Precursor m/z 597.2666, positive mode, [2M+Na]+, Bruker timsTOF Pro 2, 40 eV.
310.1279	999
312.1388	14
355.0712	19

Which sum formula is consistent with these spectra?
C14H17N5O2
Determine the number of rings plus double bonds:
9
